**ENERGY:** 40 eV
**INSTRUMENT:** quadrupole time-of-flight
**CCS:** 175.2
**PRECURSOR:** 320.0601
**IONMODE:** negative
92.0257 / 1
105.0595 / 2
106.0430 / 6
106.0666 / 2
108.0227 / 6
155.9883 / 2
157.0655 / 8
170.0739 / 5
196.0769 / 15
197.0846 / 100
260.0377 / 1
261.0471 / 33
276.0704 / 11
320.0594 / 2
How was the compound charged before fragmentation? [M-H]-. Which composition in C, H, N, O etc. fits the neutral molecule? C15H15NO5S. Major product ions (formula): 276.0704 C14H14NO3S-; 261.0471 C13H11NO3S-; 106.0430 C7H6O-. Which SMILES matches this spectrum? c1cc(OC)ccc1S(=O)(=O)Nc1ccc(C(=O)O)c(C)c1.
